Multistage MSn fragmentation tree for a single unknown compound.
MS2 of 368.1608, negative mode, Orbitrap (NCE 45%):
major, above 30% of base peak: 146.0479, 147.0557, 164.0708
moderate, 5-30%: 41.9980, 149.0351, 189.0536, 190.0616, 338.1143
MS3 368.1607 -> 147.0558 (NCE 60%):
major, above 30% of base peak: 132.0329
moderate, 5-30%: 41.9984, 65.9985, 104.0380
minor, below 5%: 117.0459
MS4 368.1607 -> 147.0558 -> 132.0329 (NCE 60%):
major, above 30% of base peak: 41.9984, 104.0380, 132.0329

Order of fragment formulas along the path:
C20H22N3O4- -(C12H15NO3)-> C8H7N2O- -(CH3)-> C7H4N2O-
ADDUCT: [M-H]-
FORMULA: C20H23N3O4
SMILES: COc1cc(C)c(C(C)NC(=O)c2ccc3[nH]c(=O)n(C)c3c2)cc1OC
NAME: N-[1-(4,5-dimethoxy-2-methylphenyl)ethyl]-3-methyl-2-oxo-2,3-dihydro-1H-1,3-benzodiazole-5-carboxamide
